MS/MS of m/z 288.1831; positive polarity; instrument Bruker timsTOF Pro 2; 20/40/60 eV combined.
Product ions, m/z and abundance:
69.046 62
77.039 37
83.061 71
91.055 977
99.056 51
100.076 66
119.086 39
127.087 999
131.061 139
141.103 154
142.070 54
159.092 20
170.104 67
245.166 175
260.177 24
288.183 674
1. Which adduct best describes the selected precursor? [M+H-H2O]+
2. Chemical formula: C15H23N5O2
3. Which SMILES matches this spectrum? C1NCCCC12CCN(C(=O)c1cc(O)nc(N(C)C)n1)C2
